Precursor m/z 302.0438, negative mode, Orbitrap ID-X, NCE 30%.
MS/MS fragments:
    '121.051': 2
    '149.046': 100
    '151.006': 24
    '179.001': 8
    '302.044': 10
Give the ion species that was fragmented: [M-H]-
What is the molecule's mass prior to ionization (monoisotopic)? 303.0523
Which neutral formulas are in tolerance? C8H11Cl2N9 (-1.2 ppm), C14H13N3OS2 (+3.5 ppm), C13H10ClN5O2 (-4.0 ppm); 33 CHNOPSFCl formulas within 5 ppm
Molecular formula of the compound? C13H10ClN5O2
Functional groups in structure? amide; benzene ring; pyrazole; aryl chloride
Connectivity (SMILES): Clc1ccccc1-c1nnc(NC(=O)c2ccnn2C)o1
